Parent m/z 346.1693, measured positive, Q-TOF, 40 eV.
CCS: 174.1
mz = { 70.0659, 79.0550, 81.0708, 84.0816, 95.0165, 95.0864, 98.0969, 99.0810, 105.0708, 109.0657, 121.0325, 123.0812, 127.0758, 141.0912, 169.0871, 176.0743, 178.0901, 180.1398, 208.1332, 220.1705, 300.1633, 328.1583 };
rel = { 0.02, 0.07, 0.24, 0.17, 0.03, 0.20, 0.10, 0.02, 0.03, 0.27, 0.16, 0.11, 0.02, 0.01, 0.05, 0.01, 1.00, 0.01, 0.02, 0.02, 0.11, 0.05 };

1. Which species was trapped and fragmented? [M+H]+
2. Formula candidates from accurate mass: C12H26F2N3O4P (-2.5 ppm), C16H27NO5S (+3.0 ppm), C9H24FN7O4S (+7.5 ppm), C19H21F2N3O (-9.4 ppm); 46 CHNOPSFCl formulas within 10 ppm
3. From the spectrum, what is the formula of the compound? C16H27NO5S
4. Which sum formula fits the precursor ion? C16H28NO5S+
5. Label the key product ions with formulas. 300.1633 C15H26NO3S+, 178.0901 C7H16NO2S+, 123.0812 C8H11O+, 121.0325 C4H9O2S+, 109.0657 C7H9O+, 95.0864 C7H11+, 84.0816 C5H10N+, 81.0708 C6H9+
6. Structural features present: carboxylic acid; amide; sulfone
7. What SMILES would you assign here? CC(CS(C)(=O)=O)N(C(=O)CC1(CC(=O)O)CCCC1)C1CC1
